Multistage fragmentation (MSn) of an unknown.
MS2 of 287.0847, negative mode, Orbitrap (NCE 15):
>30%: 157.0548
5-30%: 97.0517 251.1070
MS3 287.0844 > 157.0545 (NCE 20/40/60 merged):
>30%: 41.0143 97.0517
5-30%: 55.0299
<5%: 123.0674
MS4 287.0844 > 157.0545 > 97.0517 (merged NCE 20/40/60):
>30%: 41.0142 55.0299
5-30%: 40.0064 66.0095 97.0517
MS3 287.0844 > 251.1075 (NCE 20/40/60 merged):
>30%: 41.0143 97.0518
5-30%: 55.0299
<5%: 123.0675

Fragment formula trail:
C10H16ClN6S- -(ClH)-> C10H15N6S-
Precursor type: [M+Cl]-
Which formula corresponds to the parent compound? C10H16N6S
What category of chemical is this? Azoles / Imidazoles
Structure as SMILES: CN=C(NC#N)NCCSCc1nc[nH]c1C
Name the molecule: cimetidine
